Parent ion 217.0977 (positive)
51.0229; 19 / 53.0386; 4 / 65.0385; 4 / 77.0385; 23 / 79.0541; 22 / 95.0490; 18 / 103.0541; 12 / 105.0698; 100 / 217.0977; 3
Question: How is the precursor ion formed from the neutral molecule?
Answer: [M+H]+
Question: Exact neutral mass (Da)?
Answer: 216.0899
Question: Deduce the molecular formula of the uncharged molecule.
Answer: C12H12N2O2
Question: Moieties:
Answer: carboxylic acid, benzene ring, pyrazole
Question: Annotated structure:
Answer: Cc1cccc(Cn2cc(C(=O)O)cn2)c1
Question: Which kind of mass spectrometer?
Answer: Orbitrap ID-X, MSn scans merged into one pseudo-MS2
Question: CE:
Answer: NCE 15/20/40/60 merged
